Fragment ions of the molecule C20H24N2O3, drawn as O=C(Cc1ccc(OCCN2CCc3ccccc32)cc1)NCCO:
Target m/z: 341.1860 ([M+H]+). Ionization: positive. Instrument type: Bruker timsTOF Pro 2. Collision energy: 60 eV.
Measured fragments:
77.040 316
79.055 263
103.055 266
117.059 510
118.066 839
130.066 999
131.073 743
146.097 441
